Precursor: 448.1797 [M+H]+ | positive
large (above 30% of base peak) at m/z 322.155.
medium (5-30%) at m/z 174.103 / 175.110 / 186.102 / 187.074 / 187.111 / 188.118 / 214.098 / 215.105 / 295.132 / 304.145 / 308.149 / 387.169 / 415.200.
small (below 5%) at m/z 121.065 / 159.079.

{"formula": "C24H25N5O2S", "groups": "amide; thioether; benzene ring; imidazole; pyrimidine", "smiles": "CCn1c(CSc2nccc(C)n2)nc2cc(NC(=O)COc3cccc(C)c3)ccc21", "instrument": "Orbitrap ID-X", "collision_energy": "NCE 45"}
